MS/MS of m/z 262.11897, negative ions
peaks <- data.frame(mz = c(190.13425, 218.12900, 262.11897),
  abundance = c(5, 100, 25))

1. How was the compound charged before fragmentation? [M-H]-
2. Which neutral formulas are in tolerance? C8H18ClN7O (+0.4 ppm), C8H17F4N3O2 (+2.1 ppm), C13H17N3O3 (-2.8 ppm); 6 CHNOPSFCl formulas within 5 ppm
3. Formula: C13H17N3O3
4. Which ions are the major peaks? 218.12900 C12H16N3O-, 190.13425 C11H16N3-
5. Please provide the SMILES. O=C(NC(C(=O)O)C1CCCCC1)c1cnccn1
6. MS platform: Orbitrap ID-X
7. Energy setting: 20% (normalized)
